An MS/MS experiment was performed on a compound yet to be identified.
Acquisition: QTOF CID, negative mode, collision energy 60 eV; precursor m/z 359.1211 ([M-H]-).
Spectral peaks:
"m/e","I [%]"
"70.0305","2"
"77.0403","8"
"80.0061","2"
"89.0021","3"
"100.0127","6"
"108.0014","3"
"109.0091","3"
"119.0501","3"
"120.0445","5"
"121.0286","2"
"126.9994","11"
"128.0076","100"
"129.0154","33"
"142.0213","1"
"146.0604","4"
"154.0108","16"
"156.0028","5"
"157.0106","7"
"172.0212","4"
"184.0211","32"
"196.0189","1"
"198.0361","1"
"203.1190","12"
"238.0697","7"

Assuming [M-H]-, what neutral mass results? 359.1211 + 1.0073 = 360.1284 Da.
Mass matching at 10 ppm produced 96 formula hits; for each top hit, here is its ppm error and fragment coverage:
C19H18F2N2O3 -0.5 ppm, 100%
C14H19ClF2N6O +1.9 ppm, 99%
C13H19F2N6O2P +2.4 ppm, 99%
C16H19F3N2O4 -3.7 ppm, 99%
C12H15F3N8O2 +3.8 ppm, 99%
With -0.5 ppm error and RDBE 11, C19H18F2N2O3 fits the fragments better than the alternatives.
Explaining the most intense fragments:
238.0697 C12H10F2NO2-, loss of C7H7NO
203.1190 C12H15N2O-, loss of C7H2F2O2
184.0211 C8H4F2NO2-, loss of C11H13NO
157.0106 C7H3F2O2-, loss of C12H14N2O
154.0108 C7H2F2NO-, loss of C12H15NO2
129.0154 C6H3F2O-, loss of C13H14N2O2
128.0076 C6H2F2O-, loss of C13H15N2O2
126.9994 C6HF2O-, loss of C13H16N2O2
100.0127 C5H2F2-, loss of C14H15N2O3
The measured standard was N-[1-(3,5-difluoro-4-hydroxybenzoyl)piperidin-4-yl]benzamide (C19H18F2N2O3), SMILES O=C(NC1CCN(C(=O)c2cc(F)c(O)c(F)c2)CC1)c1ccccc1.
